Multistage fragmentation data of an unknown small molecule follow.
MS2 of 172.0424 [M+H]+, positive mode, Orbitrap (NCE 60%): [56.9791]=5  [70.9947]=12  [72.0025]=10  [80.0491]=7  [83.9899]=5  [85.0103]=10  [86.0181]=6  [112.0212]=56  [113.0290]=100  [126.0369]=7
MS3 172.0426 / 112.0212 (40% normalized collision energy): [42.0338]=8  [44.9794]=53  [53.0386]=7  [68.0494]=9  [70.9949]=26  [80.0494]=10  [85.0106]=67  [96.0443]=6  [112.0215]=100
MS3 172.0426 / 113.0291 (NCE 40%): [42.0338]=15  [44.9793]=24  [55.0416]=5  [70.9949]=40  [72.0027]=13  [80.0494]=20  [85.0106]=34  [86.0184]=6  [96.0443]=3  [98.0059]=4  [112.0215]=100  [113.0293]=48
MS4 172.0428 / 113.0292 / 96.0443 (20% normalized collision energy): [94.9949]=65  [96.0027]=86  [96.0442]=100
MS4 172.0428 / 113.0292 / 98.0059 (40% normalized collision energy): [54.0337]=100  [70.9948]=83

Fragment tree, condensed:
C7H10NO2S+, minus C2H4O2 gives C5H6NS+
C7H10NO2S+, minus C2H3O2 gives C5H7NS+, minus CH3 gives C4H4NS+
- Empirical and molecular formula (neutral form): C7H9NO2S
- Tentative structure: Cc1ncsc1CCC(=O)O
